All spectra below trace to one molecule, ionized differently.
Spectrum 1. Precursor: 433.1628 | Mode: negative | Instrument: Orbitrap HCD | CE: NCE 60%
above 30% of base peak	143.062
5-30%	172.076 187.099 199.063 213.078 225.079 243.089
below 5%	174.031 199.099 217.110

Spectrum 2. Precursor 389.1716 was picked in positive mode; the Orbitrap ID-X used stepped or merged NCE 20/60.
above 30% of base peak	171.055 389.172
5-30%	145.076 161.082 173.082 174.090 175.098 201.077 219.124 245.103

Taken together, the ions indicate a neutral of 388.1646 from 433.1628 as [M+HCOO]-; 388.1643 from 389.1716 as [M+H]+.
What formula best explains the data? C21H20N6O2. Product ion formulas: from the [M+HCOO]- precursor, 243.089 C12H11N4O2-; 225.079 C12H9N4O-; 213.078 C11H9N4O-; 199.063 C10H7N4O-; 143.062 C9H7N2-. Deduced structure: O=C(Nc1ccc2nc(N3CCOCC3)[nH]c2c1)c1cn[nH]c1-c1ccccc1.
